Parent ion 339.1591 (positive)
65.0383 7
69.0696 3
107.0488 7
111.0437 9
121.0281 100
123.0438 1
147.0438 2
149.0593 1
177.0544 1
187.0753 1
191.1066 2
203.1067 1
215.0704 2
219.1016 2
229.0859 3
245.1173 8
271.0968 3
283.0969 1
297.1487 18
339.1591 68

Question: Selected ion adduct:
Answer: [M+H]+
Question: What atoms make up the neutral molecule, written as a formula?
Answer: C21H22O4
Question: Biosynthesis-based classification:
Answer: Shikimates and Phenylpropanoids; Flavonoids
Question: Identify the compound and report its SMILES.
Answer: C=C(C)C(C)c1cc(C=CC(=O)c2ccc(O)cc2)c(OC)cc1O
Question: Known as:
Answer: Licochalcone E
Question: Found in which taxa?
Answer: Glycyrrhiza inflata, Glycyrrhiza glabra
Question: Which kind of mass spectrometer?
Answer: Orbitrap ID-X
Question: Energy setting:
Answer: merged NCE 20/30/60
